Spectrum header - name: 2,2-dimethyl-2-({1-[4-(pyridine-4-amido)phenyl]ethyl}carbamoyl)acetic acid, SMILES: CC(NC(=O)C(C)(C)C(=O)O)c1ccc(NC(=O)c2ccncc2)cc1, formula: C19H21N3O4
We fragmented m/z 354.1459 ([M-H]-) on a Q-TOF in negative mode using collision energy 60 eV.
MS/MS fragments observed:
HIGH (above 30% of base peak): 78.034, 189.103, 223.087
MID (5-30%): 117.045, 144.044
LOW (below 5%): 118.028, 224.087, 240.114
Collision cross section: 195.3
